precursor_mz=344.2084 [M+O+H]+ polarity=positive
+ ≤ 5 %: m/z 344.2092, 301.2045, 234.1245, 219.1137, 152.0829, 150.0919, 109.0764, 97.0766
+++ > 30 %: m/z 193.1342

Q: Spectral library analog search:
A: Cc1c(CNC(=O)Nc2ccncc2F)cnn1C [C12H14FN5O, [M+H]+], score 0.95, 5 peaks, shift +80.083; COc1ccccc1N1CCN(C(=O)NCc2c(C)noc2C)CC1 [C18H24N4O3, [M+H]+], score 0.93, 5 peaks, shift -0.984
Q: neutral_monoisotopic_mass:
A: 327.2059
Q: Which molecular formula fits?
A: C18H25N5O
Q: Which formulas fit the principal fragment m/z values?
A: 193.1342 C11H17N2O+, 109.0764 C6H9N2+
Q: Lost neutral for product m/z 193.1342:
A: C7H9N3O
Q: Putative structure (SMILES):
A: CCc1nc(C(C)C)ccc1C(=O)NC1CCCn2c(C)nnc21
Q: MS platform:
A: Bruker timsTOF Pro 2
Q: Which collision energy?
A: 20 eV
Q: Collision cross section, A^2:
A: 179.0
